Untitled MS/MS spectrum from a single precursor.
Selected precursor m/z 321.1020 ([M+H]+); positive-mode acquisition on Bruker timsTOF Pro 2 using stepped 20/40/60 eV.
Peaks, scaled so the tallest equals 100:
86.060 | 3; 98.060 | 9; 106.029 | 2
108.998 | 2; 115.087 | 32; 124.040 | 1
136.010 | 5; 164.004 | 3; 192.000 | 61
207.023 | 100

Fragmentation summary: 207.023 C9H7N2O2S+, 192.000 C8H4N2O2S+, 164.004 C7H4N2OS+, 136.010 C6H4N2S+, 115.087 C5H11N2O+, 98.060 C5H8NO+, 86.060 C4H8NO+
Deduce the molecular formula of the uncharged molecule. C14H16N4O3S
Which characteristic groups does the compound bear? amide; methoxy; urea; benzene ring; pyrrolidine; thiazole
SMILES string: N1(C(=O)Nc2nc3c(OC)cccc3s2)CCC(C(N)=O)C1
Exam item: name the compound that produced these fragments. N1-(4-methoxy-1,3-benzothiazol-2-yl)pyrrolidine-1,3-dicarboxamide
